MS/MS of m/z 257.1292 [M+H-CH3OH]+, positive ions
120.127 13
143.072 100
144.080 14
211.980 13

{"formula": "C16H20N2O3", "groups": "ester; amide; methoxy; benzene ring; indole", "smiles": "COC(=O)C(C)(C)NC(=O)Cn1cc(C)c2ccccc21", "instrument": "Bruker timsTOF Pro 2", "collision_energy": "60 eV", "ccs": "163.1"}
